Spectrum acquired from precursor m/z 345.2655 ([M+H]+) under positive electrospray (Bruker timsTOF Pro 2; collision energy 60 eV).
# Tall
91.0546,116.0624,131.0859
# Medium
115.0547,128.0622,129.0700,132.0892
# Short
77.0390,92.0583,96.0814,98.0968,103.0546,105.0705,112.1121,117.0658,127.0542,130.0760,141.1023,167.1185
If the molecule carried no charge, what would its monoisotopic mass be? 344.2576
Precursor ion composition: C20H33N4O+
Which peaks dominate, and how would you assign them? 131.0859 C10H11+, 116.0624 C9H8+, 91.0546 C7H7+
m/z 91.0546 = C7H7+
Lost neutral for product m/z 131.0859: C10H22N4O
Are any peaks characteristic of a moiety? 91.0546 = benzyl/tropylium
Elemental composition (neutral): C20H32N4O
In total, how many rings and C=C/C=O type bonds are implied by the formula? 7
functional_groups: tertiary amine, urea, benzene ring, piperazine
Resolved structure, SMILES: CN1CCN(CCNC(=O)NCc2ccc(C3CC3)cc2)CC1(C)C
